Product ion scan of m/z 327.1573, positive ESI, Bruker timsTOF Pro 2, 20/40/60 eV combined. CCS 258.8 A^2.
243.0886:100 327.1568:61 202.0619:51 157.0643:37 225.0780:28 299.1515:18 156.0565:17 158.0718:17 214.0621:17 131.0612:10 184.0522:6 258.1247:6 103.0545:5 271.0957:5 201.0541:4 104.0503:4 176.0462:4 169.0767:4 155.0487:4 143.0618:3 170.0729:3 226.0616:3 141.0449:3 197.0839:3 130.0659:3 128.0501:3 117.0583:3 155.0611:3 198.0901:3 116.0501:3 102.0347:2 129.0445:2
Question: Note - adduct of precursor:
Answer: [M+H]+
Question: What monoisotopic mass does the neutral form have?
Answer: 326.1491
Question: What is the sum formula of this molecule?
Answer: C16H18N6O2
Question: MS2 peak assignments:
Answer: 202.0619 C10H8N3O2+, 158.0718 C9H8N3+, 156.0565 C9H6N3+
Question: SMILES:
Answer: CCC(C)n1ncc2c(C(=O)O)cc(C=Cc3cn(C)nn3)nc21
Question: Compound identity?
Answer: 1-(butan-2-yl)-6-[2-(1-methyl-1H-1,2,3-triazol-4-yl)ethenyl]-1H-pyrazolo[3,4-b]pyridine-4-carboxylic acid
